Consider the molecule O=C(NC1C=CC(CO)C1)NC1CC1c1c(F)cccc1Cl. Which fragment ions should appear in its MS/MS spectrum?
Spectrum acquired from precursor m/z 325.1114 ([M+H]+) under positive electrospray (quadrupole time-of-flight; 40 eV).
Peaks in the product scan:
+++ above 30% of base peak: 143.006 [C7H5ClF+],186.049 [C9H10ClFN+]
++ 5-30%: 77.039,79.055 [C6H7+],133.045 [C9H6F+],134.053 [C9H7F+],150.072 [C9H9FN+],169.022 [C9H7ClF+]
